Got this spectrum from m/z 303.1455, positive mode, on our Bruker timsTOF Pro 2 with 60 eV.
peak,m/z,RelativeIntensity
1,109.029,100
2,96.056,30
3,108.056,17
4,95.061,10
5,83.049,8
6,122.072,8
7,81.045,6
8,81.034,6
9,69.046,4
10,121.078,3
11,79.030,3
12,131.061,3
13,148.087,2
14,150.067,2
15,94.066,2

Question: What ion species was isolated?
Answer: [M+H]+
Question: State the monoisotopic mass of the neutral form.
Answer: 302.1379
Question: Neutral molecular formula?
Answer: C15H18N4O3
Question: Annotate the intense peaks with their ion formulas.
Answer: 109.029 C6H5O2+, 108.056 C5H6N3+, 96.056 C4H6N3+
Question: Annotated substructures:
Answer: amide; furan; pyrimidine
Question: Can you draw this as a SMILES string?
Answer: Cc1ccoc1C(=O)NC1CCOCC1Nc1ccncn1
